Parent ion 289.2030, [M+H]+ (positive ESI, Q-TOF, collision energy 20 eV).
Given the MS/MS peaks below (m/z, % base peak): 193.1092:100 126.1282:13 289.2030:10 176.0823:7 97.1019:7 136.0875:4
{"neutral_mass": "288.1950", "precursor_ion": "C16H25N4O+", "fragments": "193.1092 C9H13N4O+, 176.0823 C9H10N3O+, 126.1282 C8H16N+", "formula": "C16H24N4O", "rdbe": "7", "groups": "secondary amine; pyrazole", "smiles": "c1(CNC2CCCC2(C)C)cc(-c2cnn(C)c2C)no1", "name": "N-{[3-(1,5-dimethyl-1H-pyrazol-4-yl)-1,2-oxazol-5-yl]methyl}-2,2-dimethylcyclopentan-1-amine"}
